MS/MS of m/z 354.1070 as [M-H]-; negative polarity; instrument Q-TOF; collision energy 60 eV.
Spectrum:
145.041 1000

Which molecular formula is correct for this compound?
C19H15F2N3O2
Main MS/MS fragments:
145.041 C8H5N2O-
Putative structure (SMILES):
O=C(c1n[nH]c(=O)c2ccccc12)N1CC(Cc2ccc(F)c(F)c2)C1
